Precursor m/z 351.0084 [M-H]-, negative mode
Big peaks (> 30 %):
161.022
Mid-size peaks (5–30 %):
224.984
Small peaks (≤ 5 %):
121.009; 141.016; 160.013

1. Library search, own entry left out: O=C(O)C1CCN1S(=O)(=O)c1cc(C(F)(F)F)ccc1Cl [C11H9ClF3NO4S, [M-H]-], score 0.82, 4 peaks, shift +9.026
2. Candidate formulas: C12H11F3N2O3S2 (-1.8 ppm), C10H12ClF3O8 (-4.6 ppm), C8H15F2N2O5PS2 (+8.2 ppm); 150 CHNOPSFCl formulas within 10 ppm
3. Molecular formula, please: C12H11F3N2O3S2
4. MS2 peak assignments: 224.984 C7H4F3O3S-; 141.016 C7H3F2O-
5. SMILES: c1(C(F)(F)F)ccc(O)c(S(=O)(=O)NCc2nc(C)cs2)c1
6. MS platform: Bruker timsTOF Pro 2
7. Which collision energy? 40 eV
8. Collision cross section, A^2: 183.6
